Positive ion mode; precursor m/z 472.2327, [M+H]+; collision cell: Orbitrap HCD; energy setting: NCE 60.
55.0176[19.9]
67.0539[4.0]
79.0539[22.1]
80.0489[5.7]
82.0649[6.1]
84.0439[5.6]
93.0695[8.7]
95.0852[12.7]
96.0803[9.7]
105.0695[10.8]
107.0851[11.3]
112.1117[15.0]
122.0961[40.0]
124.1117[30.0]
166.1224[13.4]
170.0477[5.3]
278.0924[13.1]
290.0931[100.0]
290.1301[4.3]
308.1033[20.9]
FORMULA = C27H29N5O3
FRAGMENTS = 278.0924 C16H12N3O2+; 166.1224 C10H16NO+; 124.1117 C8H14N+; 122.0961 C8H12N+; 112.1117 C7H14N+; 95.0852 C7H11+; 79.0539 C6H7+; 55.0176 C3H3O+
NAME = Zanubrutinib
SMILES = C=CC(=O)N1CCC(C2CCNc3c(C(N)=O)c(-c4ccc(Oc5ccccc5)cc4)nn32)CC1
